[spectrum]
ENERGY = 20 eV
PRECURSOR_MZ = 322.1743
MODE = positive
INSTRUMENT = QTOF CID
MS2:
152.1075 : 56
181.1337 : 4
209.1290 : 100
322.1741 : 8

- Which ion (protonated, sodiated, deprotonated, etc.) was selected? [M+H]+
- Assigned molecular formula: C14H22F3N3O2
- Annotated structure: CN(CC(F)(F)F)C(=O)CNC(=O)N1CCC2CCCCC21
